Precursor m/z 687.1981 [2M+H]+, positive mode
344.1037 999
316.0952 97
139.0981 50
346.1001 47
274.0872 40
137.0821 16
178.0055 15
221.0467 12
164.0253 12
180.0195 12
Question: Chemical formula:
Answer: C15H14ClN7O
Question: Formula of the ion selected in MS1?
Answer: C30H29Cl2N14O2+
Question: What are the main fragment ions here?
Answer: 139.0981 C6H11N4+
Question: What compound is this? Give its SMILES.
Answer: Cc1nnc2n1CCN(C(=O)c1cn(-c3ccccc3Cl)nn1)C2
Question: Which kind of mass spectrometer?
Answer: Bruker timsTOF Pro 2
Question: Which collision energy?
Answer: 40 eV
Question: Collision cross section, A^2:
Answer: 240.3
